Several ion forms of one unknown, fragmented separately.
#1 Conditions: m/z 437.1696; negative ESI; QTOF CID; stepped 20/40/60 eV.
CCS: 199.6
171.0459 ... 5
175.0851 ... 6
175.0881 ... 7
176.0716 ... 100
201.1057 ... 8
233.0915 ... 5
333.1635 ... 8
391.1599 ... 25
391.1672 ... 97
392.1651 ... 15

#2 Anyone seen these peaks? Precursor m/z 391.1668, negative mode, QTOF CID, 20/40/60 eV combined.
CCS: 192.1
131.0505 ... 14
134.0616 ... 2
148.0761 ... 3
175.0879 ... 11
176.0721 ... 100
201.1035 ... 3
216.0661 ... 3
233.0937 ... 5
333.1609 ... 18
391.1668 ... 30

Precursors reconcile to 392.1714 from 437.1696 as [M+HCOO]-, 392.1741 from 391.1668 as [M-H]-.
1. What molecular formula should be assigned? C23H24N2O4
2. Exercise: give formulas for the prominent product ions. from the [M+HCOO]- precursor, 391.1672 C23H23N2O4-; 333.1635 C21H21N2O2-; 201.1057 C12H13N2O-; 176.0716 C10H10NO2-; 175.0881 C10H11N2O-
3. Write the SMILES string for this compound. Cc1c(C(C)NC(=O)COc2cccc(N3CCCC3=O)c2)oc2ccccc12
4. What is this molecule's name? N-[(1S)-1-(3-methyl-1-benzofuran-2-yl)ethyl]-2-[3-(2-oxopyrrolidin-1-yl)phenoxy]acetamide
